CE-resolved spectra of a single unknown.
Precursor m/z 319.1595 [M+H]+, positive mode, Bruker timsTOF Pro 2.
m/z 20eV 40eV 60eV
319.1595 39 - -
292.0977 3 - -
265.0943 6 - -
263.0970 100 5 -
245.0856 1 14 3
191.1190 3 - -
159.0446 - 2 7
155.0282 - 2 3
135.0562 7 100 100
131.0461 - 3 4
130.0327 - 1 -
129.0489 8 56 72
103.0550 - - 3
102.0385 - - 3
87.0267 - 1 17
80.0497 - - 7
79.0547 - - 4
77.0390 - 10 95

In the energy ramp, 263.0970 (C12H15N4OS+) starts as the base peak and 135.0562 (C7H7N2O+) ends as it.
Fragments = 263.0970 C12H15N4OS+, 245.0856 C12H13N4S+, 135.0562 C7H7N2O+, 129.0489 C5H9N2S+
Formula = C16H22N4OS
Name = 1-tert-butyl-5-cyclopropyl-N-(4,5-dimethyl-1,3-thiazol-2-yl)-1H-pyrazole-3-carboxamide
Smiles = Cc1nc(NC(=O)c2cc(C3CC3)n(C(C)(C)C)n2)sc1C
